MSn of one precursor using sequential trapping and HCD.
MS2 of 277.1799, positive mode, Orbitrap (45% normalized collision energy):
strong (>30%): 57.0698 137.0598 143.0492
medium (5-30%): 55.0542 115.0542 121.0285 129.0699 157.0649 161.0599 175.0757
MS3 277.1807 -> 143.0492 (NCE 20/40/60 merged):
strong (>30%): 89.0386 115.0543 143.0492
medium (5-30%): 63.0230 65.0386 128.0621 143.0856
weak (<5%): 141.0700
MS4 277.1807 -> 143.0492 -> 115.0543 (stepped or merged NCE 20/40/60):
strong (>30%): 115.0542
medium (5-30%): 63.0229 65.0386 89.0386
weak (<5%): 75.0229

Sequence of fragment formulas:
C17H25O3+ -(C7H18O2)-> C10H7O+ -(CO)-> C9H7+
ADDUCT	[M+H]+
FORMULA	C17H24O3
CLASS	Hydroxycinnamic acids and derivatives
SMILES	CCCCCCCC(=O)C=Cc1ccc(O)c(OC)c1
